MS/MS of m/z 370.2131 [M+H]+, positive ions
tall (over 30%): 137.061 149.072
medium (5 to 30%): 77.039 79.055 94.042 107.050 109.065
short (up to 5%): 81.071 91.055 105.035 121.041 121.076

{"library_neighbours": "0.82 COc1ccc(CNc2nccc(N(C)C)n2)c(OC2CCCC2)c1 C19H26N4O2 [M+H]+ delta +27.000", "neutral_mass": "369.2052", "formula": "C21H27N3O3", "diagnostic_ions": "107.050 = hydroxybenzyl; 77.039 = phenyl", "smiles": "COc1ccc(CNC(=O)c2cnn3c2CCCC3)c(OC2CCCC2)c1", "instrument": "Bruker timsTOF Pro 2", "collision_energy": "60 eV", "ccs": "195.8"}
